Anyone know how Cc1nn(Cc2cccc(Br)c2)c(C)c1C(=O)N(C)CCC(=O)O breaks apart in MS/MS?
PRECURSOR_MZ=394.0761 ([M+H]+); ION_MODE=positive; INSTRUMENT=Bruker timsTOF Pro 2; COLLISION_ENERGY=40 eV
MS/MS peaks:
| m/z | abundance (%) |
| :-: | :-: |
| 88.0396 | 3 |
| 90.0464 | 3 |
| 123.0558 | 12 |
| 168.9651 | 100 |
| 265.0343 | 3 |
| 291.0130 | 16 |
CCS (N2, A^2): 186.8
